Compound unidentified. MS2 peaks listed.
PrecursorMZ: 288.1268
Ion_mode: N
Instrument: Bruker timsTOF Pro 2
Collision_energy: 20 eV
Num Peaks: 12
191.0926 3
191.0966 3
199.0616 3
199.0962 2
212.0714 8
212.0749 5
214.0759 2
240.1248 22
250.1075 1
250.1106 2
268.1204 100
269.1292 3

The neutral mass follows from [M-H]- as 288.1268 + 1.0073 = 289.1341 Da.
Searched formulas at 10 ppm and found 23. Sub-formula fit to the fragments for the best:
C14H16FN5O +0.7 ppm, 99%
C11H17F2N5O2 -3.3 ppm, 95%
C12H21FN3O2P -5.1 ppm, 98%
C7H21FN5O4P +8.8 ppm, 96%
Parsimony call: C14H16FN5O (+0.7 ppm, RDBE 9) beats C12H21FN3O2P, which covers the fragments equally but needs more heteroatom kinds.
How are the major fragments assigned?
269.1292 C14H15N5O-, loss of F
268.1204 C14H14N5O-, loss of hydrogen fluoride (FH)
240.1248 C13H14N5-, loss of CHFO
212.0714 C11H8N4O-, loss of C3H7FN
191.0926 C9H11N4O-, loss of C5H4FN
Final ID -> C1(c2n[nH]c(C)n2)CCCCN1C(=O)c1ccncc1F | C14H16FN5O
